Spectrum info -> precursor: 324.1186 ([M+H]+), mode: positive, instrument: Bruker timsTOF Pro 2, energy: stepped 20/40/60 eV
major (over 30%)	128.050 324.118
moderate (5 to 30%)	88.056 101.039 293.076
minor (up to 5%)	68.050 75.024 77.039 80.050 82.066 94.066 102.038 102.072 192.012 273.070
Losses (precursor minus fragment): CH5N (methylamine) to 293.076
Provide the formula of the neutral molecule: C15H18FN3O2S
Which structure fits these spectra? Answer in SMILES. CNCC1CC(F)CN1S(=O)(=O)c1cccc2ncccc12
